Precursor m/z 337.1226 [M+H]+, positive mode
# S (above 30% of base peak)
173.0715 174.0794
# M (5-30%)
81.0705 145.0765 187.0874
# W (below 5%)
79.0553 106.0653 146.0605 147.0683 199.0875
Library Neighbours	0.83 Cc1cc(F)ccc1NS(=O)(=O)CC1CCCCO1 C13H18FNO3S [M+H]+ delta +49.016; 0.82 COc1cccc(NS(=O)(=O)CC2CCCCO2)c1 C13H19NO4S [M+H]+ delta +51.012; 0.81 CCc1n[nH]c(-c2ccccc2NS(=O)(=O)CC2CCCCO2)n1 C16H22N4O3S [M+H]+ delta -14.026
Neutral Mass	336.1144
Candidate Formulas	C8H20Cl2F2N8 (-0.8 ppm), C16H20N2O4S (+2.8 ppm), C12H20N2O9 (-4.6 ppm), C19H16F4O (+4.7 ppm), C9H14F6N6O (+5.9 ppm); 79 CHNOPSFCl formulas within 10 ppm
Formula	C16H20N2O4S
Precursor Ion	C16H21N2O4S+
Fragments	174.0794 C10H10N2O+; 173.0715 C10H9N2O+; 145.0765 C9H9N2+; 81.0705 C6H9+
Smiles	Cc1ccc(NS(=O)(=O)CC2CCCCO2)cc1-c1ncco1
Instrument	Bruker timsTOF Pro 2
Collision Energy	40 eV
Ccs	181.5
